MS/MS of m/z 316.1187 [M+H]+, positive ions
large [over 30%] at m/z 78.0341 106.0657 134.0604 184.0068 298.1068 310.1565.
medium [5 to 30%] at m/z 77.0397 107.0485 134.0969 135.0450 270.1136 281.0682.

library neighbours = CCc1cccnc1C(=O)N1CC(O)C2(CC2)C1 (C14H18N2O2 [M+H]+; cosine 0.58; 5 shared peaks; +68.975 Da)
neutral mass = 315.1107
formula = C17H17NO5
neutral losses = H2O (water) to 298.1068; CH2O2 (formic acid (or H2O + CO)) to 270.1136
smiles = COc1cccc(OCC(=O)NCc2cccc(C(=O)O)c2)c1
instrument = Bruker timsTOF Pro 2
collision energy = stepped 20/40/60 eV
ccs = 170.8
